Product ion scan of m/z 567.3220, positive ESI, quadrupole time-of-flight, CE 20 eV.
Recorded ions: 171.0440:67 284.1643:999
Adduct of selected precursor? [2M+H]+
Monoisotopic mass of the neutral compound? 283.1572
Which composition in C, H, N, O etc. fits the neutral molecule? C18H21NO2
What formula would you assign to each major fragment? 284.1643 C18H22NO2+, 171.0440 C11H7O2+
What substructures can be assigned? amide; phenol; benzene ring
Inferred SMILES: CC(C)(CNC(=O)c1cccc2cc(O)ccc12)C1CC1
